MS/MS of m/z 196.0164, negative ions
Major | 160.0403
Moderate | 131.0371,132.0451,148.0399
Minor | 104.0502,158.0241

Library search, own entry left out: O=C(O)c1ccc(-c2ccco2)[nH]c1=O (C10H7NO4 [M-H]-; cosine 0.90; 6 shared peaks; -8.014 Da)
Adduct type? [M+Cl]-
Which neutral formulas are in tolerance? C4H8ClN5 (+1.1 ppm), C9H7NO2 (-4.2 ppm)
Predicted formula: C9H7NO2
Classification: Hydroxyindoles
npclassifier: Alkaloids / Tryptophan alkaloids / Simple indole alkaloids
Which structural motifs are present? aldehyde; phenol; benzene ring; indole
Substance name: 4-hydroxy-1H-indole-3-carbaldehyde
Report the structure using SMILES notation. O=Cc1c[nH]c2cccc(O)c12
Taxa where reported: Arabidopsis thaliana
Which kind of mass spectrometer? Orbitrap ID-X
Energy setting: NCE 20/30/60 merged
